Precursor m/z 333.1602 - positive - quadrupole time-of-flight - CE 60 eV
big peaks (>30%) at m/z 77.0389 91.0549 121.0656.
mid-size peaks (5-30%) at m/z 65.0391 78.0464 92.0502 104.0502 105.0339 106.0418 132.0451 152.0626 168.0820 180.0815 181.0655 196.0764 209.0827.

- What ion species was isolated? [M+H]+
- Molecular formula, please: C21H20N2O2
- Putative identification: 2-{[(3-methoxyphenyl)methyl]amino}-N-phenylbenzamide
- Molecular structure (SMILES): COc1cccc(CNc2ccccc2C(=O)Nc2ccccc2)c1
